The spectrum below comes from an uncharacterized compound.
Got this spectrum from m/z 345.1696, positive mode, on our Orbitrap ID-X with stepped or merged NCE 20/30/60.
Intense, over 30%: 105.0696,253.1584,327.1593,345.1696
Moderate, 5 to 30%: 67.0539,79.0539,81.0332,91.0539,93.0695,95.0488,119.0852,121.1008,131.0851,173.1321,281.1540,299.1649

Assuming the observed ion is [M+H-H2O]+, M is 345.1696 + 17.0033 = 362.1729 Da.
Mass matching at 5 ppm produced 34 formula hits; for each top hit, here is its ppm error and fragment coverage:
C20H26O6 -0.1 ppm, 100%
C13H26N6O4S -2.0 ppm, 100%
C17H27FO7 -3.3 ppm, 100%
C21H22N4O2 -3.8 ppm, 86%
Result: C20H26O6 (-0.1 ppm, RDBE 8). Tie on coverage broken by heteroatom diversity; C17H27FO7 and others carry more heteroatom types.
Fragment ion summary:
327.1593 C20H23O4+, loss of water (H2O)
299.1649 C19H23O3+, loss of formic acid (or H2O + CO) (CH2O2)
253.1584 C18H21O+, loss of C2H4O4
105.0696 C8H9+, loss of C12H16O5
95.0488 C6H7O+, loss of C14H18O4
93.0695 C7H9+, loss of C13H16O5
91.0539 C7H7+, loss of C13H18O5
79.0539 C6H7+, loss of C14H18O5
67.0539 C5H7+, loss of C15H18O5
Predicted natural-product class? Terpenoids / Diterpenoids / Colensane and Clerodane diterpenoids
Taken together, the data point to Teukotschyn (C20H26O6; CC1CC(O)C23COC(O)C2CCCC3C12CC(c1ccoc1)OC2=O).
WARNING: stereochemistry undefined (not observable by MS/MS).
